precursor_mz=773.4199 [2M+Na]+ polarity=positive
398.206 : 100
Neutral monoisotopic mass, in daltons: 375.2158. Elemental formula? C20H29N3O4. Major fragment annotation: 398.206 C20H29N3NaO4+. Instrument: Bruker timsTOF Pro 2. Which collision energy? 20 eV. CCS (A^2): 273.6.
